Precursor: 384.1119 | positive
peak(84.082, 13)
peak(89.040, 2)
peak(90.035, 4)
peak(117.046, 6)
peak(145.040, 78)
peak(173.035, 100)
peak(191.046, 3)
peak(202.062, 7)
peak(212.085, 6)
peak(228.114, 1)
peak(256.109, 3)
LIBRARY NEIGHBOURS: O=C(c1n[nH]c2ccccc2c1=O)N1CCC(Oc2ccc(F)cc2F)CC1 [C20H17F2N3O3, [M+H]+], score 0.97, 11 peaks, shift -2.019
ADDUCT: [M+H]+
NEUTRAL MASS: 383.1037
FORMULA: C20H18ClN3O3
PRECURSOR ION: C20H19ClN3O3+
FRAGMENTS: 212.085 C11H15ClNO+, 202.062 C10H8N3O2+, 173.035 C9H5N2O2+, 145.040 C8H5N2O+, 84.082 C5H10N+
DIAGNOSTIC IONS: 84.082 = tetrahydropyridinium (piperidine type)
SMILES: O=C(c1n[nH]c2ccccc2c1=O)N1CCC(Oc2ccccc2Cl)CC1
INSTRUMENT: Bruker timsTOF Pro 2
COLLISION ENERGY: 40 eV
CCS: 188.6
